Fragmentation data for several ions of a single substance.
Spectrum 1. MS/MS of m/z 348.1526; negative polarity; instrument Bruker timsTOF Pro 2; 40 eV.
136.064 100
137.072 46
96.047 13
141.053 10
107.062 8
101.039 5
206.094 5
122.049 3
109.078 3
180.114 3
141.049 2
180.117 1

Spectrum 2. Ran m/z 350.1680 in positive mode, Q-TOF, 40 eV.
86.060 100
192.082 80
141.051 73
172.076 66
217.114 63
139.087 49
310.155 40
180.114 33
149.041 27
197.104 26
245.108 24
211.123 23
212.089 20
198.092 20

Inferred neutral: 349.1599 from 348.1526 as [M-H]-, 349.1607 from 350.1680 as [M+H]+
Which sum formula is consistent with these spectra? C18H21F2N3O2. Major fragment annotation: from the [M-H]- precursor, 206.094 C10H12N3O2-; 141.053 C8H7F2-; 137.072 C7H9N2O-; 136.064 C7H8N2O-; 101.039 C8H5-. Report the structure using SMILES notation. Cc1n[nH]c(C)c1C1COCCN1C(=O)Cc1cccc(C(F)F)c1.
